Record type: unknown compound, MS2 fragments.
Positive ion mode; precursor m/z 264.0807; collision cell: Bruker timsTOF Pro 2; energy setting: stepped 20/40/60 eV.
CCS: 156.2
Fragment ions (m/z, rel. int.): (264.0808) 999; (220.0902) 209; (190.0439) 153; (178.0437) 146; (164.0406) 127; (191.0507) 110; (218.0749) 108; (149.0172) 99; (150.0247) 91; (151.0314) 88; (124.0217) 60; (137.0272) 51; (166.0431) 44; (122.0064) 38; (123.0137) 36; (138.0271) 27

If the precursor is [M+H]+, then M = 264.0807 - 1.0073 = 263.0734 Da.
My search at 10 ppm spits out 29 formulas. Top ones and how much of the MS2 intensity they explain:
C12H13N3O2S +2.2 ppm, 80%
C11H15ClFNO3 +3.7 ppm, 63%
C10H15FNO4P +4.4 ppm, 61%
C9H11F2N3O4 +6.3 ppm, 58%
Taking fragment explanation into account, C12H13N3O2S ranks highest (+2.2 ppm; RDBE 8).
Fragment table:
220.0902 C11H14N3S+, loss of carbon dioxide (CO2)
218.0749 C11H12N3S+, loss of formic acid (or H2O + CO) (CH2O2)
190.0439 C9H8N3S+, loss of C3H6O2
178.0437 C8H8N3S+, loss of C4H6O2
149.0172 C7H5N2S+, loss of C5H9NO2
Substructures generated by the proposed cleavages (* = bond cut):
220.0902 *C1CCCN1c1ncnc2sc(C)cc12
218.0749 *C1CCCN1c1ncnc2sc(C)cc12
190.0439 *CCN(*)c1ncnc2sc(C)cc12
178.0437 *CN(*)c1ncnc2sc(C)cc12
Identified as 1-{6-methylthieno[2,3-d]pyrimidin-4-yl}pyrrolidine-2-carboxylic acid (C12H13N3O2S); SMILES: Cc1cc2c(N3CCCC3C(=O)O)ncnc2s1
